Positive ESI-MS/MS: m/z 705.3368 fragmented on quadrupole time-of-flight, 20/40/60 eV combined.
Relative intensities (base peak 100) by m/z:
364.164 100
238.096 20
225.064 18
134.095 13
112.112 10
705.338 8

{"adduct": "[2M+Na]+", "formula": "C19H23N3O3", "smiles": "Cc1nn(-c2ccccc2)cc1C(=O)N(C)C1(C(=O)O)CCCCC1"}
